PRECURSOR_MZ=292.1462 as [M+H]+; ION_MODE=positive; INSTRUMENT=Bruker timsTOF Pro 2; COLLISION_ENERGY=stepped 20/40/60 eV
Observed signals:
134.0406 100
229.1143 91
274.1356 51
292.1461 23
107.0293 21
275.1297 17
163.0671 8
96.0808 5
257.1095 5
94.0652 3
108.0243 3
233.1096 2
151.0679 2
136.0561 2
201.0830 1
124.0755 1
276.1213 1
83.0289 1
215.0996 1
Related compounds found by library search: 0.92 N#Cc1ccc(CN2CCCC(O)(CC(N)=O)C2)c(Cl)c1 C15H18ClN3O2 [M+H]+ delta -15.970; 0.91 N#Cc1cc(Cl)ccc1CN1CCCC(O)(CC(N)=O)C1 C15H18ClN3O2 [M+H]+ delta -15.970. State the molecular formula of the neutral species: C15H18FN3O2. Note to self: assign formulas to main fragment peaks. 274.1356 C15H17FN3O+, 229.1143 C14H14FN2+, 134.0406 C8H5FN+. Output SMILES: N#Cc1ccc(F)cc1CN1CCCC(O)(CC(N)=O)C1.
